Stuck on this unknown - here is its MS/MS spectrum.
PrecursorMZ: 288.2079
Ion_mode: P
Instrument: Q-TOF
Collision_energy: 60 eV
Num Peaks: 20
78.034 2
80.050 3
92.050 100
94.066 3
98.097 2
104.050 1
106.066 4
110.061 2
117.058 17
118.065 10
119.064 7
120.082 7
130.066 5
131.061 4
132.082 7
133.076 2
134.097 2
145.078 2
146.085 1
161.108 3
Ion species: [M+H]+
State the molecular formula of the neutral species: C17H25N3O
Name: 1-(azepan-1-yl)-2-{cyclopropyl[(pyridin-2-yl)methyl]amino}ethan-1-one
Structure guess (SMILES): O=C(CN(Cc1ccccn1)C1CC1)N1CCCCCC1
